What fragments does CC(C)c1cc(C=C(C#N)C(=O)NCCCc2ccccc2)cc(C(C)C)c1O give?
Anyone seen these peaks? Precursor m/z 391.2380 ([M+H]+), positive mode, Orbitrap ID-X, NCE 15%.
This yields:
    136.1122=36% = C9H14N+
    214.0868=47% = C13H12NO2+
    256.1338=62% = C16H18NO2+
    314.1990=2% = C19H26N2O2+
    349.1923=3% = C22H25N2O2+
    391.2389=100% = C25H31N2O2+
